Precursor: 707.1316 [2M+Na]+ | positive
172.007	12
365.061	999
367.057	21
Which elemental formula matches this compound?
C14H18N2O4S2
Formula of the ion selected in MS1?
C28H36N4NaO8S4+
Q: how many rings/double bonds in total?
7
Compound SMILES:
COC(CS(=O)(=O)Nc1nsc2ccccc12)C1CCOC1
Structure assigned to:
N-(1,2-benzothiazol-3-yl)-2-methoxy-2-(oxolan-3-yl)ethane-1-sulfonamide
Instrument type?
Bruker timsTOF Pro 2
Energy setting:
20/40/60 eV combined
Collision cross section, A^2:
246.2
